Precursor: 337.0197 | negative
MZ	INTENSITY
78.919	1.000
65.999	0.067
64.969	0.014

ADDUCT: [M-H]-
FORMULA: C14H15BrN2O3
SMILES: CN(CCC(=O)O)Cc1ncc(-c2ccccc2Br)o1
INSTRUMENT: Bruker timsTOF Pro 2
COLLISION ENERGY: 60 eV
CCS: 171.1
